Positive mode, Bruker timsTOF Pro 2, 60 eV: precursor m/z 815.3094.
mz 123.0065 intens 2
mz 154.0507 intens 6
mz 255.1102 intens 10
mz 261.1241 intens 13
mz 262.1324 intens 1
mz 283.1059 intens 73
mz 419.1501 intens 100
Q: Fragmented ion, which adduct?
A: [2M+Na]+
Q: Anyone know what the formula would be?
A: C21H21FN4O3
Q: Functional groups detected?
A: amide; benzene ring; aryl fluoride
Q: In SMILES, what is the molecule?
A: Cc1ccc(NC(=O)CN(C)C(=O)CCc2nc(-c3ccc(F)cc3)no2)cc1
Q: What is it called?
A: 3-[3-(4-fluorophenyl)-1,2,4-oxadiazol-5-yl]-N-methyl-N-{[(4-methylphenyl)carbamoyl]methyl}propanamide
